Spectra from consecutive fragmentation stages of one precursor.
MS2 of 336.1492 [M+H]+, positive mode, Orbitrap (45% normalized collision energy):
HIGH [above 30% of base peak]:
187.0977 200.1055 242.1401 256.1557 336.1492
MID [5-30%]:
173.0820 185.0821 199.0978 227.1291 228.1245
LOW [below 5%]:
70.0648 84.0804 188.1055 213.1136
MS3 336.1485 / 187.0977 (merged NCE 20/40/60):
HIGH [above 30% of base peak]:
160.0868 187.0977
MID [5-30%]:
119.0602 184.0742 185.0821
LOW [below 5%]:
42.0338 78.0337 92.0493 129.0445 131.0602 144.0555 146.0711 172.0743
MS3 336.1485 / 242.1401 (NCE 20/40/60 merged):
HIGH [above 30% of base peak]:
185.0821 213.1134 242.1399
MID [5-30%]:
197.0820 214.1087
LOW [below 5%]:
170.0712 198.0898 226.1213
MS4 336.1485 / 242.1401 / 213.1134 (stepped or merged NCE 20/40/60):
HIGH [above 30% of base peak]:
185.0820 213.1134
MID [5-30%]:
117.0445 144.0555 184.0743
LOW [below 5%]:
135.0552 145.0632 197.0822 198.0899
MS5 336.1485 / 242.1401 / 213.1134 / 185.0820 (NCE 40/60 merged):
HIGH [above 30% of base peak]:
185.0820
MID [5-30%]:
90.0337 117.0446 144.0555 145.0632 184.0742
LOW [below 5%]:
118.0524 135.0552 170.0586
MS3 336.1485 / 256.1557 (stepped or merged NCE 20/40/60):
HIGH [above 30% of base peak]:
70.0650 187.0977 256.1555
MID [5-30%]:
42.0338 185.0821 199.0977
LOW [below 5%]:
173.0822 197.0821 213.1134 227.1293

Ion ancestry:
C15H22N5O2S+, minus C5H11NO2S gives C10H11N4+
C15H22N5O2S+, minus C2H6O2S gives C13H16N5+, minus CH3N gives C12H13N4+, minus C2H4 gives C10H9N4+
C15H22N5O2S+, minus CH4O2S gives C14H18N5+
1. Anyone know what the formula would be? C15H21N5O2S
2. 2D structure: Cc1nc(N2CCC(N(C)S(C)(=O)=O)CC2)c2ccncc2n1
